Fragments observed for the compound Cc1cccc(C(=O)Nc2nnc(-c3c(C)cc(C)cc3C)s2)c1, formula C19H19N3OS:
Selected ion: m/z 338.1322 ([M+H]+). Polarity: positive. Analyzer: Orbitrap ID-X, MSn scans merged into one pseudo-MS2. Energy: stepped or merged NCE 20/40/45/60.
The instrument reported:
65.0385:72 77.0385:3 91.0541:100 103.0541:6 109.0646:25 119.0488:70 119.0600:16 119.0854:5 130.0649:16 131.0728:29 146.0962:57 338.1320:89
